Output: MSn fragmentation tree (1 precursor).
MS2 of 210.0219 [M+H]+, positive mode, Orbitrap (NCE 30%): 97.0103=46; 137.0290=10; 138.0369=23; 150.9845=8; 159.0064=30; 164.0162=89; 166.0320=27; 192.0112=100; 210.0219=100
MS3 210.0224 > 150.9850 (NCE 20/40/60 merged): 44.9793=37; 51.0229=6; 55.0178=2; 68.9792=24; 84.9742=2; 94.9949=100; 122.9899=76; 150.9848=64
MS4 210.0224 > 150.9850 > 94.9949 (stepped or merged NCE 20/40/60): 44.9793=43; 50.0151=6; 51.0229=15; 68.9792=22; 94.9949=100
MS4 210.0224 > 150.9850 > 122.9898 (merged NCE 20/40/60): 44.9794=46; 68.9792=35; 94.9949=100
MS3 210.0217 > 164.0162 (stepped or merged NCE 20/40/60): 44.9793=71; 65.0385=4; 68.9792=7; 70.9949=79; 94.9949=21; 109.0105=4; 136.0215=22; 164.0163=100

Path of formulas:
C9H8NO3S+ -(C2H5NO)-> C7H3O2S+ -(C2O2)-> C5H3S+
C9H8NO3S+ -(C2H5NO)-> C7H3O2S+ -(CO)-> C6H3OS+
C9H8NO3S+ -(CH2O2)-> C8H6NOS+
MolecularFormula:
C9H7NO3S
Propose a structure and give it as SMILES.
Cc1nc(-c2cc(C(=O)O)co2)cs1
